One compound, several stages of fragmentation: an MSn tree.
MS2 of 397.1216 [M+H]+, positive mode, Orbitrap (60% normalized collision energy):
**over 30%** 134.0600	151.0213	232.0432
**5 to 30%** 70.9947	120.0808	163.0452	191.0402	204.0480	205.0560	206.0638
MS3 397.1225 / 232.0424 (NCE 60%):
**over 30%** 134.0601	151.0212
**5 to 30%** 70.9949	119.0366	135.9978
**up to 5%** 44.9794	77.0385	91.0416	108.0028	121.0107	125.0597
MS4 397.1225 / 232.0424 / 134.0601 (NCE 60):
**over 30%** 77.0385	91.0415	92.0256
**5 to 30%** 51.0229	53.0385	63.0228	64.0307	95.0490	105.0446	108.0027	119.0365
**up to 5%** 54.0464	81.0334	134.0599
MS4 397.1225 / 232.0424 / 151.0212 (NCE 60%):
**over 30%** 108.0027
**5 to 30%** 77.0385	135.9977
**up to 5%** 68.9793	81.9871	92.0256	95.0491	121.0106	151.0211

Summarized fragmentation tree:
C21H21N2O4S+, minus C9H11NO2 gives C12H10NO2S+, minus C4H2OS gives C8H8NO+
1. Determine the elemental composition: C21H20N2O4S
2. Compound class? Organic acids and derivatives > Carboxylic acids and derivatives > Amino acids, peptides, and analogues
3. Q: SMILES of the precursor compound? COc1cccc(-c2nc(C)c(C(=O)NC(Cc3ccccc3)C(=O)O)s2)c1
4. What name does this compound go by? EiM08-12838
